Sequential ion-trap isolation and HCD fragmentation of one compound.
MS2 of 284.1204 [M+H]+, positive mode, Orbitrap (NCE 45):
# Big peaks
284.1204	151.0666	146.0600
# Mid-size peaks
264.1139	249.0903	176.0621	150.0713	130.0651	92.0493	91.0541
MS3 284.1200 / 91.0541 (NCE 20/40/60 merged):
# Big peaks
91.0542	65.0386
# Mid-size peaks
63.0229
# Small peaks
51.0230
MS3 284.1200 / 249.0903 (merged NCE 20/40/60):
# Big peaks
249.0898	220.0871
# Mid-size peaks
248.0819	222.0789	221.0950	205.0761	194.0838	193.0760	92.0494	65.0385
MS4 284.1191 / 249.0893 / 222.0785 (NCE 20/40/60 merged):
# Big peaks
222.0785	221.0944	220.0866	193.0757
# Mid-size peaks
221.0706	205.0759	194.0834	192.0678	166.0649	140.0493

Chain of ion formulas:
C16H15FN3O+, minus C9H8FN3O gives C7H7+
C16H15FN3O+, minus CH4F gives C15H11N3O+, minus CHN gives C14H10N2O+
FORMULA	C16H14FN3O
NAME	afloqualone
SMILES	c1(=O)c2cc(N)ccc2nc(CF)n1-c1ccccc1C
